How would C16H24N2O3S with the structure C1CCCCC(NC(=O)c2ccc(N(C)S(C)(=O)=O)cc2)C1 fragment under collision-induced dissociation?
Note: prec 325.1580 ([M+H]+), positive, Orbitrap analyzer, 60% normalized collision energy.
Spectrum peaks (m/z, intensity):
m/z             norm. int. %
55.0539         68
69.0695         7
97.1008         4
105.0569        18
106.0648        27
107.0726        33
121.0518        7
132.0441        8
133.0518        28
134.0596        10
149.0706        100
150.0784        97
212.0375        26
229.0642        7
245.1644        3
